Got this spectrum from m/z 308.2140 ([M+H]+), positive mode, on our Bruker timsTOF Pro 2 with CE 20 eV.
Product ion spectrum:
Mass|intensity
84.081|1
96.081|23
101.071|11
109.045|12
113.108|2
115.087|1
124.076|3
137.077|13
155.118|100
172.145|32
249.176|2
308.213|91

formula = C17H26FN3O
smiles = Fc1cccc(C(CC)NC2CCN(CC(=O)NC)CC2)c1
